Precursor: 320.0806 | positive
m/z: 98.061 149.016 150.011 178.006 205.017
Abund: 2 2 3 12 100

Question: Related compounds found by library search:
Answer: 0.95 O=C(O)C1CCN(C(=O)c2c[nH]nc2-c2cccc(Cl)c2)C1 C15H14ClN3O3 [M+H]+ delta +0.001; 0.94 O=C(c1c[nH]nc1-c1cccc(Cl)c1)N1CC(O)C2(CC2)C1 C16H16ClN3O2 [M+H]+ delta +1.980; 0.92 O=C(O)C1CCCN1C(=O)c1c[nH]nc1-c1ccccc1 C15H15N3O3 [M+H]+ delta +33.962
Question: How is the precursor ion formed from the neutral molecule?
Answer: [M+H]+
Question: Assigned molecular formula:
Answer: C15H14ClN3O3
Question: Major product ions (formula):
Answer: 205.017 C10H6ClN2O+
Question: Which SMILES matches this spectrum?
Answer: O=C(O)C1CCN(C(=O)c2c[nH]nc2-c2ccccc2Cl)C1
Question: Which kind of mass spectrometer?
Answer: Bruker timsTOF Pro 2
Question: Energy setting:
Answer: 40 eV
Question: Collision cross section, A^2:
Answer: 168.8
